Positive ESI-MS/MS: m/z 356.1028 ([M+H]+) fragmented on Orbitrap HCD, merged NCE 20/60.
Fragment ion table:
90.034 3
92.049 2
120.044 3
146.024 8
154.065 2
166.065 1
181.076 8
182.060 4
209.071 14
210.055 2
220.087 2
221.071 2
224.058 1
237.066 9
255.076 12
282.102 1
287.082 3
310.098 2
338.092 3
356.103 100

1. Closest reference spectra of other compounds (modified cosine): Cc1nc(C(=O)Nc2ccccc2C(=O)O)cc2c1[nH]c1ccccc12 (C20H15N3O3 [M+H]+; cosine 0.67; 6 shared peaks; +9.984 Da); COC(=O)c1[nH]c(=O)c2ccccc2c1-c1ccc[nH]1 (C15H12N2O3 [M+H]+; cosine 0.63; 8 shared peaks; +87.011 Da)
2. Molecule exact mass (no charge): 355.0957
3. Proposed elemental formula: C21H13N3O3
4. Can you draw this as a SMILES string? O=C1Nc2ccccc2-c2nc3ccccc3c(=O)n2-c2c(O)cccc21
